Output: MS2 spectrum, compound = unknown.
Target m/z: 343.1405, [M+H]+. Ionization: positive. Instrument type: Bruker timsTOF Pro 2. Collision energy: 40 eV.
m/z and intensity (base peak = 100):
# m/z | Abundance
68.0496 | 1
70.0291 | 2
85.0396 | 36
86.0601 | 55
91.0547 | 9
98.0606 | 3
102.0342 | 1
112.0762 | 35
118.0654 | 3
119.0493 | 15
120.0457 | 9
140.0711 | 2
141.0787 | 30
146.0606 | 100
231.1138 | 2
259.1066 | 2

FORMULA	C17H18N4O4
SMILES	Cc1nnc(C2COCCN2C(=O)C(C)Oc2ccccc2C#N)o1
